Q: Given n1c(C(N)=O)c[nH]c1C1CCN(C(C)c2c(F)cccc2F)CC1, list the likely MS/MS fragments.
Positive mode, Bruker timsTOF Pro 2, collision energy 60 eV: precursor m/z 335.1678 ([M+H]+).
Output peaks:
m_z: [101.039,121.045,141.052,176.083,122.072,178.098,150.067,75.023,161.072,129.045,135.056,95.061,95.027,150.103,74.016,121.077,133.077,94.066,133.040,149.073]
h: [100,64,57,21,21,19,17,13,9,9,7,6,6,5,5,5,4,4,3,3]
ann: [null,"C8H6F+","C8H7F2+","C9H10N3O+",null,"C9H12N3O+","C7H8N3O+","C6H3+","C9H9N2O+",null,"C7H7N2O+","C5H7N2+",null,null,null,null,null,null,"C7H5N2O+","C8H9N2O+"]
CCS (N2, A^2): 175.9
